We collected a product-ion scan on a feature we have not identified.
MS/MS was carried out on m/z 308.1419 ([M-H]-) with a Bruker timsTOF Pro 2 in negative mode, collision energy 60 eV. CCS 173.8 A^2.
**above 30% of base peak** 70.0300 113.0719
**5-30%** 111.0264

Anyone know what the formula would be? C15H20FN3O3
SMILES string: COc1ccc(C(C)NC(=O)N2CCC(C(N)=O)C2)cc1F
